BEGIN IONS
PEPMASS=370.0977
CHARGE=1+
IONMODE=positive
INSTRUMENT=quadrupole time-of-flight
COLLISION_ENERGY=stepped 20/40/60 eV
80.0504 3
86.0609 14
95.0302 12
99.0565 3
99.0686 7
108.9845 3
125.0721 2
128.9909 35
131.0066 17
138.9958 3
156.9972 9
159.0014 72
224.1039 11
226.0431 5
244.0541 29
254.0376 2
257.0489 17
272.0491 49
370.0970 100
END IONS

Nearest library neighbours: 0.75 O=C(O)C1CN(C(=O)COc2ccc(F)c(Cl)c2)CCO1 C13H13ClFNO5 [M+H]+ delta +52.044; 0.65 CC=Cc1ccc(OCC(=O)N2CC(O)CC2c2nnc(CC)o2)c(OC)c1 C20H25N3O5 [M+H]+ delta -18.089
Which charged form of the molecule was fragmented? [M+H]+
So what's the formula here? C16H17ClFN3O4
Fragment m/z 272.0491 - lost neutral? C4H6N2O
Functional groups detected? amide; alcohol; benzene ring; pyrrolidine; aryl fluoride; aryl chloride
Write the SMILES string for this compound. CCc1nnc(C2CC(O)CN2C(=O)COc2ccc(F)c(Cl)c2)o1
